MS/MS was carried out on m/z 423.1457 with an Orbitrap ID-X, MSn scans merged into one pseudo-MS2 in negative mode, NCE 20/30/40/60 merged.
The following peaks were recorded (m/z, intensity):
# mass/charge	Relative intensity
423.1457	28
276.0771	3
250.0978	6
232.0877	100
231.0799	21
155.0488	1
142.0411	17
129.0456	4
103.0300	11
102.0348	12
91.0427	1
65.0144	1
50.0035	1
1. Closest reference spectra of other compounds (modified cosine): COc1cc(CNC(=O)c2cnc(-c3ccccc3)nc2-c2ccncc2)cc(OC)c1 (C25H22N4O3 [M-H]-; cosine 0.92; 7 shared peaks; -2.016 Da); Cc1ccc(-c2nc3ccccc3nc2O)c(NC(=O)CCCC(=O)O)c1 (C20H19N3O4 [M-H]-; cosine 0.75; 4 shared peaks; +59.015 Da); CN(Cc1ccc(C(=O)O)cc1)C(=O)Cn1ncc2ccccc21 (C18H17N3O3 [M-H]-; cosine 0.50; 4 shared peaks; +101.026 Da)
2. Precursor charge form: [M-H]-
3. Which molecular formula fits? C25H20N4O3
4. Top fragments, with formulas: 232.0877 C15H10N3-, 102.0348 C7H4N-
5. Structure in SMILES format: CCOC(=O)c1cccc(NC(=O)c2cnc(-c3ccccc3)nc2-c2ccncc2)c1
6. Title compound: ETHYL 3-[2-PHENYL-4-(PYRIDIN-4-YL)PYRIMIDINE-5-AMIDO]BENZOATE
